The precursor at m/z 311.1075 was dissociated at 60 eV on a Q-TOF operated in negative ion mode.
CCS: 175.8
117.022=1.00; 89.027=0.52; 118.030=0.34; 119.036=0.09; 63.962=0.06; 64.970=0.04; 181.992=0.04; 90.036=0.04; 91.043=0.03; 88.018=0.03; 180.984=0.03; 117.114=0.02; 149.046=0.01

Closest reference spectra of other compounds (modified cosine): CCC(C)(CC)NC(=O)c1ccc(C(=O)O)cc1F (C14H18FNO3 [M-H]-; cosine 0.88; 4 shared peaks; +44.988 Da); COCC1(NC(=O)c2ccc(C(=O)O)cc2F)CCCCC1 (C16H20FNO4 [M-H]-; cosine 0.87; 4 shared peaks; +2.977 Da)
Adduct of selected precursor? [M-H]-
Calc. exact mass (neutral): 312.1144
Elemental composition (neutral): C14H20N2O4S
Q: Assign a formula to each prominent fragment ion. 181.992 C7H4NO3S-, 118.030 C7H4NO-, 117.022 C7H3NO-, 64.970 HO2S-, 63.962 O2S-
Functional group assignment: methoxy; sulfonamide; carbamate; benzene ring; piperidine
Assigned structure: C1CN(S(=O)(=O)c2ccc(NC(=O)OC)cc2)CCC1C
